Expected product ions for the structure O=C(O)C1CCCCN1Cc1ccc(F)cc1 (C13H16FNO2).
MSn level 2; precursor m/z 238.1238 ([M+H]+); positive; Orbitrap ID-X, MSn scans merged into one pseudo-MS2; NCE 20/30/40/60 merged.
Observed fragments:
+++ (>30%): 83.029 109.045 [C7H6F+]
++ (5-30%): 57.013 59.029 63.023 [C5H3+] 238.124 [C13H17FNO2+]
+ (<5%): 89.038 [C7H5+] 128.070 [C6H10NO2+]
